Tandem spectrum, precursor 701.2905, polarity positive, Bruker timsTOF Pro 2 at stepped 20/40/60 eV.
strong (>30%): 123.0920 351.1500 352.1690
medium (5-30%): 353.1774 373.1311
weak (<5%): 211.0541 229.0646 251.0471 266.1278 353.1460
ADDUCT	[2M+H]+
NEUTRAL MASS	350.1413
FORMULA	C16H22N4O3S
FRAGMENTS	123.0920 C7H11N2+
SMILES	CSc1nc(C)c(CCC(=O)OCCc2c(C)n[nH]c2C)c(=O)[nH]1
